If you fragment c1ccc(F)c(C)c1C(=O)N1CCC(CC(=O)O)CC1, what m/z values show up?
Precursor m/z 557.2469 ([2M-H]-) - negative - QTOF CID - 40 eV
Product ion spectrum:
LARGE (above 30% of base peak):
278.1194
MEDIUM (5-30%):
234.1295
SMALL (below 5%):
124.0762
CCS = 237.1
